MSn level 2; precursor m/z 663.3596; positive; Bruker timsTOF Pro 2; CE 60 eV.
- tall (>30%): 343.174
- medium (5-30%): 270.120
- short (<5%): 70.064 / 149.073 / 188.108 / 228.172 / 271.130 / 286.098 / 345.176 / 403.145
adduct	[2M+Na]+
formula	C16H24N4O3
smiles	C(=O)(c1cnn(C)c1C1CC1)N1CCCC(O)(CC(=O)NC)C1
